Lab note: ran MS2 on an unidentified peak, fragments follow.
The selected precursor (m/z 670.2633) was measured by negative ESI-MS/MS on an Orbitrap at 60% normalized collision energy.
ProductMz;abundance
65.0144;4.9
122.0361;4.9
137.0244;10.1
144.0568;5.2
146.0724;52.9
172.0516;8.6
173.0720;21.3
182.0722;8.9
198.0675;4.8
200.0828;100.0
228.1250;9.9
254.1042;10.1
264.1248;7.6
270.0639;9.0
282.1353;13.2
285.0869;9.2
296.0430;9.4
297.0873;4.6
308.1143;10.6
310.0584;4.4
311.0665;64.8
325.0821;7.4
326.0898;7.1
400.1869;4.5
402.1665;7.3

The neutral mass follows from [M+HCOO]- as 670.2633 - 44.9982 = 625.2651 Da.
Filtering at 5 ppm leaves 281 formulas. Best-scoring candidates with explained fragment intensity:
C33H35N7O6 +0.3 ppm, 100%
C39H33F2N5O -0.4 ppm, 100%
C33H41ClFN5O2S -0.4 ppm, 100%
C27H40ClF4N5O5 -0.5 ppm, 99%
C29H40FN3O11 +0.7 ppm, 98%
Fragment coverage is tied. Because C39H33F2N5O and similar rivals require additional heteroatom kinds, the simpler C33H35N7O6 is chosen (+0.3 ppm; RDBE 20).
Reading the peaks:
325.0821 C17H13N2O5-, loss of C17H23N5O3
297.0873 C16H13N2O4-, loss of C18H23N5O4
254.1042 C13H12N5O-, loss of C21H24N2O7
228.1250 C12H14N5-, loss of C22H22N2O8
173.0720 C10H9N2O-, loss of C24H27N5O7
Putative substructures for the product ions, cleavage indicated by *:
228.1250 *Nc1cc(Nc2ncc(*)c(NC)n2)ccc1C
173.0720 *Nc1ccc(C)c(NC(=O)C=C)c1
Answer: CHMFL-BMX-078; C33H35N7O6; C=CC(=O)Nc1cc(Nc2ncc(C(=O)Nc3cc(NC(=O)c4cc(OC)c(OC)c(OC)c4)ccc3C)c(NC)n2)ccc1C
